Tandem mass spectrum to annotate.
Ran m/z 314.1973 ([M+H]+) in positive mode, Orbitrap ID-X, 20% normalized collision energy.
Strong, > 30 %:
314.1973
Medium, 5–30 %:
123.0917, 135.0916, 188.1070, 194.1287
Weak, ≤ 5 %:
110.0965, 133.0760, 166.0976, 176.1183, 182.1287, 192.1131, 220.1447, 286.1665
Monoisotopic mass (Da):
313.1903
Precursor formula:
C17H24N5O+
Top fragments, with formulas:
194.1287 C10H16N3O+, 192.1131 C10H14N3O+, 135.0916 C8H11N2+, 123.0917 C7H11N2+
The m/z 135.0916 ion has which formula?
C8H11N2+
Which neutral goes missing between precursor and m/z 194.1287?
C7H8N2
Give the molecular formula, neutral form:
C17H23N5O
Unsaturation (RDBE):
9
Which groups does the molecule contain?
pyridine; pyrimidine
In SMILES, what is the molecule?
c1cccc(N2CCCN(c3cc(OCC)nc(C)n3)CC2)n1
